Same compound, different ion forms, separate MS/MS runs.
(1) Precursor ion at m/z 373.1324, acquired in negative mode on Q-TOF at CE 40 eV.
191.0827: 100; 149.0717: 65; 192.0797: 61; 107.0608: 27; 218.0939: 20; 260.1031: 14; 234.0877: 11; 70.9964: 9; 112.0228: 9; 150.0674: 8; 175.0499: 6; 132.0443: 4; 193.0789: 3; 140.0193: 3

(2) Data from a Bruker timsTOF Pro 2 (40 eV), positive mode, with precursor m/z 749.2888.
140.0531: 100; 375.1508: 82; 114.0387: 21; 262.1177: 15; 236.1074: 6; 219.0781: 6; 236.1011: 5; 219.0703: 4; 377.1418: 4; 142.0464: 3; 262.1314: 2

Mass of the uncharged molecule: 374.1397 from 373.1324 as [M-H]-; 374.1408 from 749.2888 as [2M+H]+.
Formula: C18H22N4O3S
Fragments: from the [2M+H]+ precursor, 140.0531 C7H10NS+; 114.0387 C5H8NS+
Smiles: CC(=O)Nc1cc(NC(C)=O)cc(C(=O)NC(C)c2sc(C)nc2C)c1
